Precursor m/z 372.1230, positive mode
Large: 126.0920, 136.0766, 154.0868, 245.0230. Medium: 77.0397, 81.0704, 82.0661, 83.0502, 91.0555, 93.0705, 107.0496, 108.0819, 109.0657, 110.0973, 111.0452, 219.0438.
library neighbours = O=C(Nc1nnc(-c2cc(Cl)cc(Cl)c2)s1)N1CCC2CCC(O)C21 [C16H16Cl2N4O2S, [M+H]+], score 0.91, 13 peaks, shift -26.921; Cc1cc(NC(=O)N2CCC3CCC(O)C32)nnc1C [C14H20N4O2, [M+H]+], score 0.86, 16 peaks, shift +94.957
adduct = [M+H]+
formula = C18H18ClN5O2
rdbe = 12
smiles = N(C(=O)N1CCC2CCC(O)C21)c1ccn(-c2ccc(Cl)cc2C#N)n1
instrument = Bruker timsTOF Pro 2
collision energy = 40 eV
ccs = 188.4
